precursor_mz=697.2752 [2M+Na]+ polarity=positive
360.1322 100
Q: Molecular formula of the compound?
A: C19H19N3O3
Q: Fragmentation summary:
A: 360.1322 C19H19N3NaO3+
Q: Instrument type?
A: Bruker timsTOF Pro 2
Q: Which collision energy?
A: stepped 20/40/60 eV
Q: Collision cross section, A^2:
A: 265.6
